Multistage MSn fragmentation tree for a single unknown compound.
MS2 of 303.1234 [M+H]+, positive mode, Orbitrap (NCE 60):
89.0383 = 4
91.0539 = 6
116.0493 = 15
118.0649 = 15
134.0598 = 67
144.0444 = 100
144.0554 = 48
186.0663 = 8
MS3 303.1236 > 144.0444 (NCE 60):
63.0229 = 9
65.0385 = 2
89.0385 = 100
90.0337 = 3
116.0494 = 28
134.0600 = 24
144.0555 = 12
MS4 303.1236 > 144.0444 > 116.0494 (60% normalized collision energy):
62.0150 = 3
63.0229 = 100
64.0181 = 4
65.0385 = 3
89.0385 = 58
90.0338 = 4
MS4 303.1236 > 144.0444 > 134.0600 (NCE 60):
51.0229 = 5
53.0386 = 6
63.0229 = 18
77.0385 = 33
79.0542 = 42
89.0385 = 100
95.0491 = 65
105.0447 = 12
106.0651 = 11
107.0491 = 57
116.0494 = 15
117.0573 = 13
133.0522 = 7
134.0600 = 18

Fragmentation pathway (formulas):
C18H15N4O+ -(C9H9N3)-> C9H6NO+ -(CO)-> C8H6N+
Question: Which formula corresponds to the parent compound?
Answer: C18H14N4O
Question: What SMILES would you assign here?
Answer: O=C(Nc1cn[nH]c1-c1ccccc1)c1ccc2[nH]ccc2c1
